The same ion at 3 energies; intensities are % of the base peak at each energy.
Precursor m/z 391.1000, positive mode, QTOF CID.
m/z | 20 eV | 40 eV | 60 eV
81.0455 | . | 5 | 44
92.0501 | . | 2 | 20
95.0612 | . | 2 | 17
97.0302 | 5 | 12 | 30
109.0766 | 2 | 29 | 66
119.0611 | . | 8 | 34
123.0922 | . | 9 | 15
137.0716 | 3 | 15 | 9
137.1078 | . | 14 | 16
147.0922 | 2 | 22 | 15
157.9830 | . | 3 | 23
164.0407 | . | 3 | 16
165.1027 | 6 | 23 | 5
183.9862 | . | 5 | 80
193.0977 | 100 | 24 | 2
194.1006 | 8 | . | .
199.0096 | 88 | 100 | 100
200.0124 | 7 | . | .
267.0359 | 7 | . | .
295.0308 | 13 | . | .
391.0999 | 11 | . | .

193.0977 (C10H13N2O2+) dominates at low energy and 199.0096 (C8H8ClN2S+) at high energy.
Which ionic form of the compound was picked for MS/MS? [M+H]+. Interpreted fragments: 295.0308 C13H12ClN2O2S+; 199.0096 C8H8ClN2S+; 193.0977 C10H13N2O2+; 183.9862 C10H2NOS+; 165.1027 C9H13N2O+; 164.0407 C8H8N2S+; 147.0922 C9H11N2+; 137.1078 C8H13N2+. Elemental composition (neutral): C18H19ClN4O2S. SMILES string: CCn1cc(C2OCCC2C(=O)N(C)c2nc3cccc(Cl)c3s2)cn1.
